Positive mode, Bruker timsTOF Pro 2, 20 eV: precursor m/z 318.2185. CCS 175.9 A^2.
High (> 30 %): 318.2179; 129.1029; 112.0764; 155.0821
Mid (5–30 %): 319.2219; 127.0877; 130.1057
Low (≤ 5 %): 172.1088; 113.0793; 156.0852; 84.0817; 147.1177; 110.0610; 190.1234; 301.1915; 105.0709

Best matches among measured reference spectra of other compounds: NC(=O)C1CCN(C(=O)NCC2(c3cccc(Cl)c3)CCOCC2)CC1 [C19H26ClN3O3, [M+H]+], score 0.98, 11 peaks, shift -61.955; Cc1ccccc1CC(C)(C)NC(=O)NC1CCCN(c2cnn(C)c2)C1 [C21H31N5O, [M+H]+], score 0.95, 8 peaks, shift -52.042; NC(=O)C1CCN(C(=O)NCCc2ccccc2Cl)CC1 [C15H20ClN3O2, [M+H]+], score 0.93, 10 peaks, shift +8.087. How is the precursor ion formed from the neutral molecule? [M+H]+. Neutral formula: C18H27N3O2. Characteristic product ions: 84.0817 = tetrahydropyridinium (piperidine type). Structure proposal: Cc1cccc(C(C)(C)CNC(=O)N2CCC(C(N)=O)CC2)c1.
